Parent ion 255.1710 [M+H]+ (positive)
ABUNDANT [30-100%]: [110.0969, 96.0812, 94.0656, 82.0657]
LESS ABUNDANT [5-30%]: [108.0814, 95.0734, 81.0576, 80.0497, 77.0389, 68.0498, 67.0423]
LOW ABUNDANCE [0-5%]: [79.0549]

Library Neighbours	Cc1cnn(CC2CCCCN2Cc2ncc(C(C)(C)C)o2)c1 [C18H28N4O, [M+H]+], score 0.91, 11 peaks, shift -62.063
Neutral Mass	254.1630
Candidate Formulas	C13H22N2O3 (+2.7 ppm), C8H23ClN6O (+6.0 ppm), C7H23N6O2P (+6.7 ppm), C11H19FN6 (-7.1 ppm), C13H25ClF2 (+9.6 ppm); 8 CHNOPSFCl formulas within 10 ppm
Formula	C13H22N2O3
Smiles	COCc1cc(CN2CCCC(C)(OC)C2)no1
Name	3-methoxy-1-{[5-(methoxymethyl)-1,2-oxazol-3-yl]methyl}-3-methylpiperidine
Instrument	Bruker timsTOF Pro 2
Collision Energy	60 eV
Ccs	161.3
